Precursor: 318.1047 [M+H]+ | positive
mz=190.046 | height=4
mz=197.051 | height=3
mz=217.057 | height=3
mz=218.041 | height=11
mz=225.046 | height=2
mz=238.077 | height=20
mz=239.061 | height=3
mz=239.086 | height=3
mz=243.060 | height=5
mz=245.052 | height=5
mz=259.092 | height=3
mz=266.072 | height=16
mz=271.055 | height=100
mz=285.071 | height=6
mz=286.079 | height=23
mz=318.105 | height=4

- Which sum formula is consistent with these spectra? C16H13F2N3O2
- What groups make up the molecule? ester; methoxy; aniline nitrogen; benzene ring; imidazole; aryl fluoride
- SMILES: O=C(OC)c1cc2c(ncn2C)c(F)c1Nc1ccccc1F
- Instrument: Orbitrap ID-X
- Which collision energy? 60% (normalized)
